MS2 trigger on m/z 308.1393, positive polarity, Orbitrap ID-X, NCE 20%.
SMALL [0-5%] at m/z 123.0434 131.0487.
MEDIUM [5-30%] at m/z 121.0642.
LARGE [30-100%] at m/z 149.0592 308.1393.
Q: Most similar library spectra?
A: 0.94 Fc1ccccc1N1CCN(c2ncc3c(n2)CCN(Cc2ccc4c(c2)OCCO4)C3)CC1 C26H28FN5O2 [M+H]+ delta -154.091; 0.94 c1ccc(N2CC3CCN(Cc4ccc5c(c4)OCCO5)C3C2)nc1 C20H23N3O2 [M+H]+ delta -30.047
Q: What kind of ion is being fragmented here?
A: [M+H]+
Q: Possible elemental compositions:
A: C18H17N3O2 (-0.2 ppm), C11H22F4NO2P (-1.3 ppm), C11H17N9S (-2.4 ppm), C13H20F3N3S (-3.2 ppm), C12H23Cl2N5 (-3.3 ppm); 17 CHNOPSFCl formulas within 5 ppm
Q: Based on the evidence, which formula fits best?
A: C18H17N3O2
Q: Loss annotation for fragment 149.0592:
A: C9H9N3
Q: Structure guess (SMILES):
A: CCOc1ccccc1C(=O)Nc1ccc(-c2ccn[nH]2)cc1
